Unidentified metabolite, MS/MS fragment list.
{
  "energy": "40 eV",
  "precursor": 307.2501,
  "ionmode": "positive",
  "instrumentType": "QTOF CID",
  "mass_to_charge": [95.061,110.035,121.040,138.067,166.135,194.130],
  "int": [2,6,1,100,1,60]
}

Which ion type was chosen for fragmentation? [M+H]+. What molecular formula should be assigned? C17H30N4O. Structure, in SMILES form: c1nn(CC(C)C)c(CC)c1NC(=O)N1CC(C)(C)C1(C)C.
